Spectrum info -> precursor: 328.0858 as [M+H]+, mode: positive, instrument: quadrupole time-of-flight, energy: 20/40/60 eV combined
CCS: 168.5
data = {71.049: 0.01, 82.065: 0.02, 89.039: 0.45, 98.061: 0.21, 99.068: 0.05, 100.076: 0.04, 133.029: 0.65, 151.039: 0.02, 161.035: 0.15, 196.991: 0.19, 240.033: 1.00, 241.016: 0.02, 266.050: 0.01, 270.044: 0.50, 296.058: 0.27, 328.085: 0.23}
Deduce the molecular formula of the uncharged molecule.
C14H17NO6S
What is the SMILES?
COCC1CN(S(=O)(=O)c2ccc3c(c2)C(=O)OC3)CCO1
